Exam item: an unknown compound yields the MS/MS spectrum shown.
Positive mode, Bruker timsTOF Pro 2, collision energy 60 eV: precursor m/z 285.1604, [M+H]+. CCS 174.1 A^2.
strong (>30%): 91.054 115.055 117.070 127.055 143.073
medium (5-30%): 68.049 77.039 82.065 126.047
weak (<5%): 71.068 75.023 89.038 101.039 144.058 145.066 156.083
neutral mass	284.1525
diagnostic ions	91.054 = benzyl/tropylium, 77.039 = phenyl
formula	C17H20N2O2
smiles	Cc1noc(C)c1CN(C)C(=O)C1CC1c1ccccc1
